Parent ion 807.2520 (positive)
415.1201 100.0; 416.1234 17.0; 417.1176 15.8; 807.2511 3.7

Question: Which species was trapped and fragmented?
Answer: [2M+Na]+
Question: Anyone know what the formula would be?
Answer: C20H22ClFN2O3
Question: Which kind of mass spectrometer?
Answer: Bruker timsTOF Pro 2
Question: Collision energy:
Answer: 20 eV
Question: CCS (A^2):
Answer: 261.2
